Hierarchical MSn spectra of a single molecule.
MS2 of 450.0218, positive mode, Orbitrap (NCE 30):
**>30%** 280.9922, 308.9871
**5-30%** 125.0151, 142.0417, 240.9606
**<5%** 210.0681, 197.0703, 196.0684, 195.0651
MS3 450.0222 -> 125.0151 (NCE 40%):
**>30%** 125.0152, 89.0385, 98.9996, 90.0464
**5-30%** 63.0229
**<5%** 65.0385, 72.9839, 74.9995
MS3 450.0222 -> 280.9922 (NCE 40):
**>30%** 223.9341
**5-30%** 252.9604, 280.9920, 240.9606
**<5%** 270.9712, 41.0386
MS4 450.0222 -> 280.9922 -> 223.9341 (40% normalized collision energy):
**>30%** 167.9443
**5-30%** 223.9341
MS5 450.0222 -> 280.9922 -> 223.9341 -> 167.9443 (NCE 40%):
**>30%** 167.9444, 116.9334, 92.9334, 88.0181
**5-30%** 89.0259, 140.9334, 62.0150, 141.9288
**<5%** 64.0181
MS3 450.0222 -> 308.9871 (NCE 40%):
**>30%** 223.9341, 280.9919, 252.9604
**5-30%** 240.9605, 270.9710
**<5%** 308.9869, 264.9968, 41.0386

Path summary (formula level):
C19H18BrClN3O3+ -(C12H12BrN3O3)-> C7H6Cl+
C19H18BrClN3O3+ -(C8H8ClNO)-> C11H10BrN2O2+ -(C3H7N)-> C8H3BrNO2+ -(C2O2)-> C6H3BrN+
C19H18BrClN3O3+ -(C7H8ClN)-> C12H10BrN2O3+
- What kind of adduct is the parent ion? [M+H]+
- Top-ranked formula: C19H17BrClN3O3
- Can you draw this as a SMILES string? O=C(CCCn1c(=O)[nH]c2ccc(Br)cc2c1=O)NCc1cccc(Cl)c1
